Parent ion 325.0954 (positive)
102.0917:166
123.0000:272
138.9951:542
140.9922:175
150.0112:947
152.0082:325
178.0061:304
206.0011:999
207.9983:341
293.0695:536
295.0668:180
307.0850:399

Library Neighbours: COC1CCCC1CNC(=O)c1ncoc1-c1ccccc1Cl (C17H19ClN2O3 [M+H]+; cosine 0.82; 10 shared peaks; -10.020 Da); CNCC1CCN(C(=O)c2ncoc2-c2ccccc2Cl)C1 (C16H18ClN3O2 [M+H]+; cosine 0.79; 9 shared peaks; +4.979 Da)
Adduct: [M+H]+
Formula: C15H17ClN2O4
Groups: amide, alcohol, methoxy, benzene ring, aryl chloride
Smiles: COCC(O)CN(C)C(=O)c1ncoc1-c1ccccc1Cl
Instrument: Bruker timsTOF Pro 2
Collision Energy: stepped 20/40/60 eV
Ccs: 166.3
